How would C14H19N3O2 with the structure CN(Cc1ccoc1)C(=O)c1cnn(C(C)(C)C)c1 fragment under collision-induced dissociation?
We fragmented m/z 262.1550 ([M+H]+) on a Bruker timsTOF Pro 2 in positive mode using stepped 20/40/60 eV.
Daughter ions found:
x <- c(81.0340, 84.0815, 94.0652, 95.0245, 108.0567, 112.0764, 138.0669, 149.0710, 151.0873, 206.0934, 262.1557)
relInt <- c(75, 2, 5, 100, 3, 11, 6, 2, 55, 24, 51)
label <- c("C5H5O+", "C5H10N+", "C6H8N+", "C4H3N2O+", "C5H6N3+", "C6H10NO+", "C6H8N3O+", "C8H9N2O+", "C8H11N2O+", "C10H12N3O2+", "C14H20N3O2+")
